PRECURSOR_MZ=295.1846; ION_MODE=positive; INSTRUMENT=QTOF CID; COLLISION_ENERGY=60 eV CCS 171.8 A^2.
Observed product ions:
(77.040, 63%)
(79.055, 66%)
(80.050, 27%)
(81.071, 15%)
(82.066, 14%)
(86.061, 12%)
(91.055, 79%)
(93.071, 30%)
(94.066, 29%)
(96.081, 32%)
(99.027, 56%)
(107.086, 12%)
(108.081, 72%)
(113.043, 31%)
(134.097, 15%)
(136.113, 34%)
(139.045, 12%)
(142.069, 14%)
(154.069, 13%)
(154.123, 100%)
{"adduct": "[M+H]+", "candidate_formulas": "C13H27FN2O2S (-1.4 ppm), C16H26N2OS (+2.5 ppm), C8H23ClN10 (-7.6 ppm), C13H30N2OS2 (-8.9 ppm); 16 CHNOPSFCl formulas within 10 ppm", "formula": "C16H26N2OS", "name": "5-[(4-tert-butyl-1,3-thiazol-2-yl)methyl]-5-azaspiro[3.5]nonan-8-ol", "smiles": "CC(C)(C)c1csc(CN2CCC(O)CC23CCC3)n1"}
